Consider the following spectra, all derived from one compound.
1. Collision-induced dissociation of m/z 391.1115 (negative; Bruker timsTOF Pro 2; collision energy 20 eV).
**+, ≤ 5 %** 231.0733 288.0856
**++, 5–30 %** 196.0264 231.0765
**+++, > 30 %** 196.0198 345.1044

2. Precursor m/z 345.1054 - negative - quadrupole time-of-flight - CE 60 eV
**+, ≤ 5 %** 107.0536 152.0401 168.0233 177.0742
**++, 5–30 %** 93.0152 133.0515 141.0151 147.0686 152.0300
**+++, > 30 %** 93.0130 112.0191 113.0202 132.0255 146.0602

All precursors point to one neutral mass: 346.1133 from 391.1115 as [M+HCOO]-, 346.1127 from 345.1054 as [M-H]-.
1. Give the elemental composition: C18H16F2N2O3
2. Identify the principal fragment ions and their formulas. from the [M-H]- precursor, 146.0602 C9H8NO-, 132.0255 C8H3FN-, 113.0202 C6H3F2-, 112.0191 C8H2N-, 93.0130 C6H2F-
3. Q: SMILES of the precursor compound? c1(F)cc(C(=O)NCC(=O)N(C)c2ccc3c(c2)CCO3)ccc1F
4. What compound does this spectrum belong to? 2-[(3,4-difluorophenyl)formamido]-N-(2,3-dihydro-1-benzofuran-5-yl)-N-methylacetamide
